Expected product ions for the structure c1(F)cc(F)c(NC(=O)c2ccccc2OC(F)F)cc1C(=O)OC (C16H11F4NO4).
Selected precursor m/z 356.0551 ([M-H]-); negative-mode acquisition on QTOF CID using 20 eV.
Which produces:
+++ [>30%]	336.049 [C16H9F3NO4-], 286.052 [C15H9FNO4-]
+ [<5%]	242.062 [C14H9FNO2-]
Ion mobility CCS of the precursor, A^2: 175.1
